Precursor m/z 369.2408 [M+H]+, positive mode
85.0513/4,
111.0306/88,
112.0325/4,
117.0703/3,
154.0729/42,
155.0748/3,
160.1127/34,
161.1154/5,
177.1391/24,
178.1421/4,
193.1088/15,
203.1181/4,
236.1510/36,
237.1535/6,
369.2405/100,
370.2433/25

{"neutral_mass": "368.2325", "formula": "C20H28N6O", "fragments": "236.1510 C11H18N5O+; 203.1181 C12H15N2O+; 193.1088 C9H13N4O+; 177.1391 C11H17N2+; 160.1127 C11H14N+; 154.0729 C5H8N5O+; 111.0306 C3H3N4O+; 85.0513 C2H5N4+", "smiles": "n1(C2CCCCC2)cnc(NC(=O)NCCN2CCc3ccccc3C2)n1", "instrument": "Bruker timsTOF Pro 2", "collision_energy": "stepped 20/40/60 eV", "ccs": "201.1"}
